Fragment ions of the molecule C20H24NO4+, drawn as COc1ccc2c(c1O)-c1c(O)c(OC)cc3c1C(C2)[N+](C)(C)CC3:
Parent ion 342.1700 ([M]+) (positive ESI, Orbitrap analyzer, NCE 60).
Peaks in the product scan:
strong (>30%): 58.065
medium (5-30%): 222.067 282.089 191.085 265.086 237.091 219.080 207.080 209.096 267.065
weak (<5%): 205.065 179.085 235.075 194.072 297.113 208.088 236.083 233.060 247.075 190.077
